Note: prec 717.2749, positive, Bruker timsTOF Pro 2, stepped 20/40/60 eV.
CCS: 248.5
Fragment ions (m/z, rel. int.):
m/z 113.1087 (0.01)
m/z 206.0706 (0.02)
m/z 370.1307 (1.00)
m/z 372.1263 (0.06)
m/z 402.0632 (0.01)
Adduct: [2M+Na]+
Formula: C16H21N5O2S
Fragments: 370.1307 C16H21N5NaO2S+
Smiles: Cc1nc(C)c(CC(=O)N2CCN(Cc3cscn3)CC2)c(=O)[nH]1
